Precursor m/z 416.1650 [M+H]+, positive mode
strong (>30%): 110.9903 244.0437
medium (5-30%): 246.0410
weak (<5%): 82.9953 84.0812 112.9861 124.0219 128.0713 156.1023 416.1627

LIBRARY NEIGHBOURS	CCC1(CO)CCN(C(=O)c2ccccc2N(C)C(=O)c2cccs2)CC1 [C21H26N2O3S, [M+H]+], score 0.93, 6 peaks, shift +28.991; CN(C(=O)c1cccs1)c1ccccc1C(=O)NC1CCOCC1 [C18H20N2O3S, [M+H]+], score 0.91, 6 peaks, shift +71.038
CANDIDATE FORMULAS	C17H28ClF2NO6 (+1.0 ppm), C13H27ClFN7O3S (+2.1 ppm), C21H25N3O4S (+2.8 ppm), C18H27Cl2N5O2 (+8.5 ppm); 144 CHNOPSFCl formulas within 10 ppm
FORMULA	C21H25N3O4S
PRECURSOR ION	C21H26N3O4S+
FRAGMENTS	244.0437 C13H10NO2S+; 156.1023 C8H14NO2+; 110.9903 C5H3OS+
RDBE	11
SMILES	CCOC(=O)N1CCC(NC(=O)c2ccccc2N(C)C(=O)c2cccs2)CC1
INSTRUMENT	Bruker timsTOF Pro 2
COLLISION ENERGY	20/40/60 eV combined
CCS	189.2
